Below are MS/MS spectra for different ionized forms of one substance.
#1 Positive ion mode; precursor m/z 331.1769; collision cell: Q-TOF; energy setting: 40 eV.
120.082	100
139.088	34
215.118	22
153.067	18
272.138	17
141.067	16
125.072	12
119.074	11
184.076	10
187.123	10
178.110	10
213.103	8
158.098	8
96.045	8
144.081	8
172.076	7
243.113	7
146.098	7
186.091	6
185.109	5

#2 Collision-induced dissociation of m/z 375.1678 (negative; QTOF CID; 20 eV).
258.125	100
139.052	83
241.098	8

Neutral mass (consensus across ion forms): 330.1696 from 331.1769 as [M+H]+, 330.1696 from 375.1678 as [M+HCOO]-
{"formula": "C17H22N4O3", "fragments": "from the [M+H]+ precursor, 153.067 C7H9N2O2+; 141.067 C6H9N2O2+; 125.072 C6H9N2O+; 120.082 C8H10N+; 119.074 C8H9N+", "smiles": "Cc1cccc(N(CCC(N)=O)Cc2cc(=O)n(C)c(=O)n2C)c1"}
